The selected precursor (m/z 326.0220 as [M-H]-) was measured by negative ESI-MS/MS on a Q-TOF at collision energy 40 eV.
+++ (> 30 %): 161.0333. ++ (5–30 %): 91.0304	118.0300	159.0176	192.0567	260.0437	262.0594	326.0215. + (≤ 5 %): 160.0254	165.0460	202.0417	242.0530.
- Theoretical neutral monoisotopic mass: 327.0289
- What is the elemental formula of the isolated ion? C13H7F3N3O2S-
- Assigned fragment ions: 161.0333 C6H4F3N2-, 159.0176 C6H2F3N2-, 91.0304 C5H3N2-
- Which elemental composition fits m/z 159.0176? C6H2F3N2-
- Which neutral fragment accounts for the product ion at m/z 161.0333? C7H3NO2S
- State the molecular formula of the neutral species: C13H8F3N3O2S
- Degrees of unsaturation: 10
- What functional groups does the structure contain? nitrile; sulfonamide; benzene ring; pyridine; trifluoromethyl
- Connectivity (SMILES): N#Cc1cccc(S(=O)(=O)Nc2cccc(C(F)(F)F)n2)c1
